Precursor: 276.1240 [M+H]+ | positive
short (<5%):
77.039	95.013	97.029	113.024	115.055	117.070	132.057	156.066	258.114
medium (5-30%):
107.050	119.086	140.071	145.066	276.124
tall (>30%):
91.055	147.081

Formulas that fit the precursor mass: C16H13N5 (-1.4 ppm), C7H19ClFN5O3 (+2.5 ppm), C15H17NO4 (+3.5 ppm), C12H21NO4S (-8.7 ppm); 20 CHNOPSFCl formulas within 10 ppm. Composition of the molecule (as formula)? C15H17NO4. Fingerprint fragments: 91.055 = benzyl/tropylium, 77.039 = phenyl. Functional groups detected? carboxylic acid, amide, benzene ring. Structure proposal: CC(NC(=O)C1(C(=O)O)CC1)C1COc2ccccc21. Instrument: Bruker timsTOF Pro 2. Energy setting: stepped 20/40/60 eV. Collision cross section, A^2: 157.9.
